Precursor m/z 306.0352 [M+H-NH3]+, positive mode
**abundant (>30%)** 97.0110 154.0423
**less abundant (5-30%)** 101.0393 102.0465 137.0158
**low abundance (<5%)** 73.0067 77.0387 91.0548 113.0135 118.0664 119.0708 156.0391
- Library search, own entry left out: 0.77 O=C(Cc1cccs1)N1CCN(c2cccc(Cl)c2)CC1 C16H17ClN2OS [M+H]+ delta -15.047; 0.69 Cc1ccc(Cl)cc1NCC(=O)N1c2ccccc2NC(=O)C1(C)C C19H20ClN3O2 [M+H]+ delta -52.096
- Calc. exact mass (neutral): 322.0543
- what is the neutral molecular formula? C15H15ClN2O2S
- What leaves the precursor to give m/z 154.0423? C7H4O2S
- Groups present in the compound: amide, benzene ring, thiophene, aryl chloride
- Report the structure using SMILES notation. c1cc(Cl)cc(C(C)(NC(=O)Cc2cccs2)C(N)=O)c1
- Instrument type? Bruker timsTOF Pro 2
- Energy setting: 60 eV
- CCS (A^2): 168.8
